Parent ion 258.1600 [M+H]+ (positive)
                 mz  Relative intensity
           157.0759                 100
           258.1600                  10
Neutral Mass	257.1528
Formula	C15H19N3O
Precursor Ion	C15H20N3O+
Groups	alcohol, tertiary amine, benzene ring, piperidine, pyrazole
Smiles	OC1CCN(Cc2ccn(-c3ccccc3)n2)CC1
Instrument	Orbitrap ID-X
Collision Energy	30% (normalized)
